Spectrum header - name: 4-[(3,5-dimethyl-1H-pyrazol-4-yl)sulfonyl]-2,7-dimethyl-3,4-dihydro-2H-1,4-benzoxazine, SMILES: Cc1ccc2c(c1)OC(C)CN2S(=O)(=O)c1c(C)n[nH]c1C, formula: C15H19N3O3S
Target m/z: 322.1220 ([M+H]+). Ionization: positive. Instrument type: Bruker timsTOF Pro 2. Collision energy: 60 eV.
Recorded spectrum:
mass/charge:
96.069 97.076 95.061 134.061 147.069 146.061 162.092 107.050 91.055 118.066 77.039 115.055 119.073 144.036 161.038 79.055 117.071 134.098 81.045 144.082
Abundance:
100 69 60 57 40 32 24 22 21 20 18 16 13 11 11 11 10 10 9 8
CCS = 173.1
